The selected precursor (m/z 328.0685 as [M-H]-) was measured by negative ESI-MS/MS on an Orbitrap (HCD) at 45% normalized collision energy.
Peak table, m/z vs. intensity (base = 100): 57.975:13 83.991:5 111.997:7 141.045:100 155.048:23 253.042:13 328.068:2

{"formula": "C15H15N5S2", "smiles": "CCCSCc1nnc2sc(-c3cc4ccccc4[nH]3)nn12"}
